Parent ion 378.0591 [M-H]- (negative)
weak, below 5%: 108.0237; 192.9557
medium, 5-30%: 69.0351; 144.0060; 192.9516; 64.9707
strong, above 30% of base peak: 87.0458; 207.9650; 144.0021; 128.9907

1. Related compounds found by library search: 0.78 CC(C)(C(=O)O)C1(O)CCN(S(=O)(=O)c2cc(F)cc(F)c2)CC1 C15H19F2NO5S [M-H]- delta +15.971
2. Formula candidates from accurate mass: C15H19ClFNO5S (+1.9 ppm), C17H13N7S2 (-2.7 ppm), C13H15F2N3O6S (+3.7 ppm); 146 CHNOPSFCl formulas within 10 ppm
3. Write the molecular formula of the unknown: C15H19ClFNO5S
4. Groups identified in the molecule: carboxylic acid, alcohol, sulfonamide, benzene ring, piperidine, aryl fluoride, aryl chloride
5. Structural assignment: CC(C)(C(=O)O)C1(O)CCN(S(=O)(=O)c2cc(F)cc(Cl)c2)CC1
6. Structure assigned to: 2-[1-(3-chloro-5-fluorobenzenesulfonyl)-4-hydroxypiperidin-4-yl]-2-methylpropanoic acid
7. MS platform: Bruker timsTOF Pro 2
8. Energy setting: 60 eV
9. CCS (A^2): 184.2
